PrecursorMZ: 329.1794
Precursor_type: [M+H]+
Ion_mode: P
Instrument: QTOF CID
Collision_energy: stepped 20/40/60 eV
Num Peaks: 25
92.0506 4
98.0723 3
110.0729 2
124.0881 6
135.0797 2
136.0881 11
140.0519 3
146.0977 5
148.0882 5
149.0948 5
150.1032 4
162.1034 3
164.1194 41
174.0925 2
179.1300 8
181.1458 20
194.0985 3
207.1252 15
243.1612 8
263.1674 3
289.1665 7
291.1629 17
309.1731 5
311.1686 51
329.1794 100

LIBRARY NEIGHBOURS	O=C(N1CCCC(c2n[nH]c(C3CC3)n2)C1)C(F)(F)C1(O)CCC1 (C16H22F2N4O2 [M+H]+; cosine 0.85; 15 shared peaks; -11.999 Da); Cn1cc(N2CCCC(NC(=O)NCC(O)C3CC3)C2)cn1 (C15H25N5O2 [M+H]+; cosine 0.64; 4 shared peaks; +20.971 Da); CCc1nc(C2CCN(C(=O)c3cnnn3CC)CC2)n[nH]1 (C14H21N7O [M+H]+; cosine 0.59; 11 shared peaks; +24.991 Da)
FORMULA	C15H22F2N4O2
SMILES	CCc1nc(C2CCN(C(=O)C(F)(F)C3(O)CCC3)CC2)n[nH]1
